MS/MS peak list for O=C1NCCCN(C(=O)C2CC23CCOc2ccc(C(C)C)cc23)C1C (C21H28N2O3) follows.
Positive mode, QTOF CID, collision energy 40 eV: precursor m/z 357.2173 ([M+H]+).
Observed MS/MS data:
Intense [> 30 %] at m/z 159.081, 187.076, 286.180.
Moderate [5–30 %] at m/z 101.108, 129.070, 201.128, 229.123, 264.102.
CCS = 186.4
